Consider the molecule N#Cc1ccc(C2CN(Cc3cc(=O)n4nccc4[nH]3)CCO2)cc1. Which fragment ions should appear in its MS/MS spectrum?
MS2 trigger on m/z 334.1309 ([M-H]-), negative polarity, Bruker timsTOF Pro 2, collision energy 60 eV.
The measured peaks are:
mz,intensity,formula
189.078,2,C9H9N4O-
175.063,3,C8H7N4O-
173.048,5,C8H5N4O-
159.030,3,C7H3N4O-
147.044,100,
144.045,5,C9H6NO-
141.046,2,C9H5N2-
134.036,4,C6H4N3O-
133.029,2,
119.049,14,C8H7O-
118.030,46,
116.050,3,C8H6N-
108.021,2,
105.034,10,C7H5O-
102.035,86,C7H4N-
65.998,3,
